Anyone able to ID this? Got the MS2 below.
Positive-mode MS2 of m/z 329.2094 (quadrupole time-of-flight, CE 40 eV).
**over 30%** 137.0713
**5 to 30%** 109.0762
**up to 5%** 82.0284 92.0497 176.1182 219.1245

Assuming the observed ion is [M+H]+, M is 329.2094 - 1.0073 = 328.2021 Da.
24 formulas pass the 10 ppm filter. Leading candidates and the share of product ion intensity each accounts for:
C14H25FN6O2 -0.5 ppm, 97%
C17H24N6O +2.9 ppm, 100%
C16H28N2O5 +7.0 ppm, 100%
No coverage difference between C17H24N6O and C16H28N2O5 was observed; formula = C17H24N6O (+2.9 ppm, RDBE 9).
Working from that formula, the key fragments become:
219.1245 C11H15N4O+, loss of C6H10N2
137.0713 C7H9N2O+, loss of C10H16N4
109.0762 C6H9N2+, loss of C11H16N4O
The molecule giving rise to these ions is [nH]1nc(C2CCCN(C(=O)c3cn(C)nc3CC)C2)nc1C1CC1 (C17H24N6O).
